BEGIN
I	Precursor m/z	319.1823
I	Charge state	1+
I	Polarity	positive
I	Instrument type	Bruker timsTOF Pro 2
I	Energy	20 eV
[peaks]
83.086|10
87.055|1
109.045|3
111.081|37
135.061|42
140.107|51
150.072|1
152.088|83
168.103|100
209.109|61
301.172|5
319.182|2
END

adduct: [M+H]+
formula: C18H23FN2O2
fragments: 209.109 C11H14FN2O+, 168.103 C9H14NO2+, 152.088 C9H11FN+
diagnostic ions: 109.045 = fluorobenzyl
smiles: C1C(NC(=O)CNC(=O)CC2CCCC2)C1c1ccc(F)cc1
name: 2-cyclopentyl-N-({[2-(4-fluorophenyl)cyclopropyl]carbamoyl}methyl)acetamide
